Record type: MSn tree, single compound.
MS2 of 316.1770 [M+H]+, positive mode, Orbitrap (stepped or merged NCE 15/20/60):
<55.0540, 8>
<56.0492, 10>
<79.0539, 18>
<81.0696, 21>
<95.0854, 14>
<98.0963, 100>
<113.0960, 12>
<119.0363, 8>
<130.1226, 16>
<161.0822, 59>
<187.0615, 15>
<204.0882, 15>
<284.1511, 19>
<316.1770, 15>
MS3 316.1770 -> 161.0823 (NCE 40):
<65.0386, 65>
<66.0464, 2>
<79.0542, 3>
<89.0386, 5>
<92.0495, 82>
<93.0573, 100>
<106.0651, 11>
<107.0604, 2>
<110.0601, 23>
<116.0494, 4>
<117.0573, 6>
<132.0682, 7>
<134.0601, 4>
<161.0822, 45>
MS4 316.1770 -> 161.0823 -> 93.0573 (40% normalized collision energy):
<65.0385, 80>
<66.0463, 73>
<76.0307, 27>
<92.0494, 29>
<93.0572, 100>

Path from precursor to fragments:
C16H22N5O2+ -(C8H13NO2)-> C8H9N4+ -(C2H2N3)-> C6H7N+
{"formula": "C16H21N5O2", "smiles": "COCCC1(CNC(=O)Nc2cccc(-n3ccnn3)c2)CC1"}
